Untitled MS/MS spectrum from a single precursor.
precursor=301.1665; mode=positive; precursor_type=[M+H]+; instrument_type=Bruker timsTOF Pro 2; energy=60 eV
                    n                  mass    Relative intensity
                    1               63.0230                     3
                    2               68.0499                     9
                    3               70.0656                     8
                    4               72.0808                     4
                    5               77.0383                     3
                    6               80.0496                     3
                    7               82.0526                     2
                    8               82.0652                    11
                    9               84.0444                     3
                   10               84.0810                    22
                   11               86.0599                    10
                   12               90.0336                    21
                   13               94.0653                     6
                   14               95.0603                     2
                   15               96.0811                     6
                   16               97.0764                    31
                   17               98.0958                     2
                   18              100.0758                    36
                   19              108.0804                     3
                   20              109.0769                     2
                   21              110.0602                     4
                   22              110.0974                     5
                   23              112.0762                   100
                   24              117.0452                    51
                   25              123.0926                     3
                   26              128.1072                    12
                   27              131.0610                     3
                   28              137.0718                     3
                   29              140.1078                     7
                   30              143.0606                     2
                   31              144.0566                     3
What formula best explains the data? C16H20N4O2. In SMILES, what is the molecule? Cc1cc(C#N)cnc1C(=O)NCC1(N2CCOCC2)CC1.
